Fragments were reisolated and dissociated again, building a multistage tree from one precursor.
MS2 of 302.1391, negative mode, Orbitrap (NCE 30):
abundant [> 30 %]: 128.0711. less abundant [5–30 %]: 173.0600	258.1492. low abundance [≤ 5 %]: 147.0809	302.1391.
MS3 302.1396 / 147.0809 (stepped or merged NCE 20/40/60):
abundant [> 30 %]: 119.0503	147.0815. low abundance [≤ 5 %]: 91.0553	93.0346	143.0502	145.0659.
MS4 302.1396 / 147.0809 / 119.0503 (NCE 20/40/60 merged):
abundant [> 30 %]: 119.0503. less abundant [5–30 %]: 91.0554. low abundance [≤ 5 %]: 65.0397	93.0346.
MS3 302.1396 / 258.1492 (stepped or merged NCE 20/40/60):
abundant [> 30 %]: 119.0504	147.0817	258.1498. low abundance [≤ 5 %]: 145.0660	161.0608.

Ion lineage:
C17H20NO4-, minus C7H9NO3 gives C10H11O-, minus C2H4 gives C8H7O-
C17H20NO4-, minus CO2 gives C16H20NO2-
ADDUCT: [M-H]-
FORMULA: C17H21NO4
SMILES: C1C(C(=O)O)CCCN1C(=O)C1CCCc2c(O)cccc21
